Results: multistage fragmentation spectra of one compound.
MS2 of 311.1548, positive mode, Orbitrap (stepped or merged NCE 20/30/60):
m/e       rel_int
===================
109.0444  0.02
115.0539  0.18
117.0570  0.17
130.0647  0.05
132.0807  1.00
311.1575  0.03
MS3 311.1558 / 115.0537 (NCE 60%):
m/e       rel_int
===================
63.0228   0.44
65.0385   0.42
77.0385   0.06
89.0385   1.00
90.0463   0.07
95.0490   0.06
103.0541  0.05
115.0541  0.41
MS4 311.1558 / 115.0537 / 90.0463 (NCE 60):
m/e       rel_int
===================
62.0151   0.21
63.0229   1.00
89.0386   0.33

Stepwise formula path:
C19H20FN2O+, minus C10H13FN2O gives C9H7+, minus C2H gives C7H6+
Which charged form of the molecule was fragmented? [M+H-H2O]+. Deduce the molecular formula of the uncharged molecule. C19H21FN2O2. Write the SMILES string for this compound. CC(Cc1ccccc1F)NC(=O)NC1Cc2ccccc2C1O.
